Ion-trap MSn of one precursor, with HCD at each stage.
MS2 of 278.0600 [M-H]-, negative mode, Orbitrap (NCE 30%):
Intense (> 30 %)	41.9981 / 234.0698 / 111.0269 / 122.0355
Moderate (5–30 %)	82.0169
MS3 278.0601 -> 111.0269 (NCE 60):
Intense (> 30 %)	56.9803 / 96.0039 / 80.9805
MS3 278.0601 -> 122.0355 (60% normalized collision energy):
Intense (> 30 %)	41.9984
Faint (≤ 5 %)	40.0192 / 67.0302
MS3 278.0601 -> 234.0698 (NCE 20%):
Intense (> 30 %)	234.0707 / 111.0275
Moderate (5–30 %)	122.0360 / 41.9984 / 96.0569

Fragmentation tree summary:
C12H12N3O3S- -(C6H5N3O3)-> C6H7S-
C12H12N3O3S- -(C7H8O2S)-> C5H4N3O-
C12H12N3O3S- -(CO2)-> C11H12N3OS-
Which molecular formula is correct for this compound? C12H13N3O3S
Structure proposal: Cc1cc(C(=O)Nc2cnn(CC(=O)O)c2)sc1C
